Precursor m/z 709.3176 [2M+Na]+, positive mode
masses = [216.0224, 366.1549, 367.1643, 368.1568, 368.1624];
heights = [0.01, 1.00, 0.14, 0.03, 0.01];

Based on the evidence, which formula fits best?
C17H21N5O3
Instrument:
Bruker timsTOF Pro 2
Energy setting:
60 eV
CCS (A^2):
279.0
